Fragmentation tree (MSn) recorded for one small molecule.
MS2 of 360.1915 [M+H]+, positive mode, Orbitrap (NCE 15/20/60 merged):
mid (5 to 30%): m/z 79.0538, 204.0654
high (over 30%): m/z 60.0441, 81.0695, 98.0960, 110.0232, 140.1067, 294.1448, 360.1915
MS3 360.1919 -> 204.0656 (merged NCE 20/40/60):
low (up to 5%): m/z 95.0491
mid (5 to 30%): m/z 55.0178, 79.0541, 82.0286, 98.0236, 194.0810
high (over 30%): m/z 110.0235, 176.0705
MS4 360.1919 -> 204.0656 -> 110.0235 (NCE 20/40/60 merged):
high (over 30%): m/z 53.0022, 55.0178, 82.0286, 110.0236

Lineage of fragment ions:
C19H26N3O4+ -(C8H16N2O)-> C11H10NO3+ -(C6H6O)-> C5H4NO2+
{"formula": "C19H25N3O4", "smiles": "CC(=O)NC1CCC(NC(=O)CN2C(=O)C3C4C=CC(C4)C3C2=O)CC1"}
